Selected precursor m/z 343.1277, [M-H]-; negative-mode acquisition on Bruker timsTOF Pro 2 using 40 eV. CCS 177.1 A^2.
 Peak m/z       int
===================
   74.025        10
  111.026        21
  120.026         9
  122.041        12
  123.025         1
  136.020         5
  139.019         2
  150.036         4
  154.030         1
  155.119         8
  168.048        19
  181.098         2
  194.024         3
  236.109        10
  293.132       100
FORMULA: C16H19F3N2O3
FRAGMENTS: 293.132 C15H18FN2O3-, 155.119 C8H15N2O-, 150.036 C8H5FNO-, 136.020 C7H3FNO-, 122.041 C7H5FN-, 111.026 C6H4FO-
SMILES: C1CCCC(NC(=O)CNC(=O)c2ccc(F)cc2OC(F)F)C1
